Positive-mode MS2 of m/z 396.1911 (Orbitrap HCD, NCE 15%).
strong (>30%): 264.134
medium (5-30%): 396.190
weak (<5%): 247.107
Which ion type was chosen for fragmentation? [M+H]+. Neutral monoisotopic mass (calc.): 395.1845. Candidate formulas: C22H25N3O4 (-1.7 ppm), C14H27ClFN7O3 (-2.5 ppm), C15H25N9O2S (-3.5 ppm), C15H22F5N7 (-4.7 ppm); 40 CHNOPSFCl formulas within 5 ppm. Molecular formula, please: C22H25N3O4. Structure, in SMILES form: C(=O)(Nc1cc(C(=O)N2CCCC2)ccc1OC)NC1c2ccccc2CC1O.
